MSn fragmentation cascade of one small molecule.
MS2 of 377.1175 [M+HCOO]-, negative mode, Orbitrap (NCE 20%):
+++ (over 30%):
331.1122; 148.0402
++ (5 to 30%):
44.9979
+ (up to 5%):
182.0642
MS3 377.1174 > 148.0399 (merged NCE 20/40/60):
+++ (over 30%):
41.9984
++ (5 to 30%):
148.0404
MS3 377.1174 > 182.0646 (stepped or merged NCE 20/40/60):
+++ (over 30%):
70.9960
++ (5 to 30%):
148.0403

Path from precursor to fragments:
C18H21N2O5S- -(C10H15NO3S)-> C8H6NO2-
C18H21N2O5S- -(C9H9NO4)-> C9H12NOS-
Question: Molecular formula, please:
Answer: C17H20N2O3S
Question: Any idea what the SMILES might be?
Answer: C1CCOCC1c1nc(C)c(C(=O)NCc2cccc(O)c2)s1
Question: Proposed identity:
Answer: N-[(3-hydroxyphenyl)methyl]-4-methyl-2-(oxan-3-yl)-1,3-thiazole-5-carboxamide
